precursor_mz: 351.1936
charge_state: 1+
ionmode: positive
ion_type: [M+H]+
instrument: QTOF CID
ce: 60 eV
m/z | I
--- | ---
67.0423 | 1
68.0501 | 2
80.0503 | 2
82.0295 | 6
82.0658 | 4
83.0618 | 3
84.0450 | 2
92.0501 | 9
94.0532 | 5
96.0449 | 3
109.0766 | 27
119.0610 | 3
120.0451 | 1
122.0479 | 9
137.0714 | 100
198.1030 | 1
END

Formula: C19H22N6O
Name: 5-[1-(3-ethyl-1-methyl-1H-pyrazole-4-carbonyl)pyrrolidin-2-yl]-3-phenyl-1H-1,2,4-triazole
Smiles: CCc1nn(C)cc1C(=O)N1CCCC1c1nc(-c2ccccc2)n[nH]1
